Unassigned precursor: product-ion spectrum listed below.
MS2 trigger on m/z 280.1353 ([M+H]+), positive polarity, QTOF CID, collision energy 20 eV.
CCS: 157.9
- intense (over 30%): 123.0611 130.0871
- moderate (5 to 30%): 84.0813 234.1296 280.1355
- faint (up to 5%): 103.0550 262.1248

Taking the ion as [M+H]+, the neutral mass is 280.1353 - 1.0073 = 279.1280 Da.
Accurate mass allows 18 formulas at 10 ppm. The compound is C15H18FNO3 (+3.4 ppm, 7 rings plus double bonds).
So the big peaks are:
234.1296 C14H17FNO+, loss of formic acid (or H2O + CO) (CH2O2)
130.0871 C6H12NO2+, loss of C9H7FO
123.0611 C8H8F+, loss of C7H11NO3
84.0813 C5H10N+, loss of C10H9FO3; tetrahydropyridinium (piperidine type)
Fragmentation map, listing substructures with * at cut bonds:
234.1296 *C1CCCCN1C(=O)C(C)c1ccccc1F
130.0871 *N1CCCCC1C(=O)O
123.0611 *C(C)c1ccccc1F
84.0813 *C1CCCCN1*
Conclusion: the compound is CC(C(=O)N1CCCCC1C(=O)O)c1ccccc1F, formula C15H18FNO3.
